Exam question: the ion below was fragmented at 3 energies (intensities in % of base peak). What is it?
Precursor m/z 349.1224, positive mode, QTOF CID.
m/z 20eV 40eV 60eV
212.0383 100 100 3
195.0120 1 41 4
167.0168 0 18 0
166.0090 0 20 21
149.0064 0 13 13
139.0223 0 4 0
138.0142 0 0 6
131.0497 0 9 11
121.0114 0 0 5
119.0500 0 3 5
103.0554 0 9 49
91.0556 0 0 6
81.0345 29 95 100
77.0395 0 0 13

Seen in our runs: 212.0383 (C9H10NO3S+) tops the low-energy scan, 81.0345 (C5H5O+) tops the high-energy scan.
1. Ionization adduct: [M+H]+
2. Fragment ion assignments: 212.0383 C9H10NO3S+; 195.0120 C9H7O3S+; 167.0168 C8H7O2S+; 166.0090 C8H6O2S+; 149.0064 C8H5OS+; 131.0497 C9H7O+; 103.0554 C8H7+; 81.0345 C5H5O+
3. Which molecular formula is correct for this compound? C17H20N2O4S
4. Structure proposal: Cc1cc(C)c(S(N)(=O)=O)cc1C(=O)N(Cc1ccco1)C1CC1
5. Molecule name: N-cyclopropyl-N-[(furan-2-yl)methyl]-2,4-dimethyl-5-sulfamoylbenzamide
